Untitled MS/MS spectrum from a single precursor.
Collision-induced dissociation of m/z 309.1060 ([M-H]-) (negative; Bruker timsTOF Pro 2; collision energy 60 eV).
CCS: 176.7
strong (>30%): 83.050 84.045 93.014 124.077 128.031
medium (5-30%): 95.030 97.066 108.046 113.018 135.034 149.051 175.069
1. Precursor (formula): C15H15F2N2O3-
2. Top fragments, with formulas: 124.077 C7H10NO-; 93.014 C6H2F-; 83.050 C5H7O-
3. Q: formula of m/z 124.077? C7H10NO-
4. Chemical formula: C15H16F2N2O3
5. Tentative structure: O=C(O)C1(C(=O)NC2CCN(c3c(F)cccc3F)C2)CC1
